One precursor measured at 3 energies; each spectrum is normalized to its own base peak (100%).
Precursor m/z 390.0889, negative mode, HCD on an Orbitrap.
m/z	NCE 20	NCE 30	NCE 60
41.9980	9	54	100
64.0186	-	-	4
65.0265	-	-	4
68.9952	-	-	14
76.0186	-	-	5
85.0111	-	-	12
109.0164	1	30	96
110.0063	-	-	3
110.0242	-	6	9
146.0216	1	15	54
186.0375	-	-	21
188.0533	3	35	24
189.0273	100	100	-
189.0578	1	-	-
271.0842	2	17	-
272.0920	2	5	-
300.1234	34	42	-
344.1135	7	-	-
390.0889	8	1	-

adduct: [M-H]-
fragments: 188.0533 C11H10NS-, 186.0375 C11H8NS-, 68.9952 CF3-, 41.9980 CNO-
formula: C19H16F3N3OS
smiles: Cc1sc(CCNC(=O)c2ccc(C(F)(F)F)nc2)nc1-c1ccccc1
